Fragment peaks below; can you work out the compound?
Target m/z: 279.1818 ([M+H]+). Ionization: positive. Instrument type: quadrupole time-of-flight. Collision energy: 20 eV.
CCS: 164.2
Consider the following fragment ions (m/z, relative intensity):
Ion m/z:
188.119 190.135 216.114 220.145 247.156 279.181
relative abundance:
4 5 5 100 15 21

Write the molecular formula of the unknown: C14H22N4O2. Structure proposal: CNC(=O)C1(COC)CCCN1Cc1ncc(C)cn1.
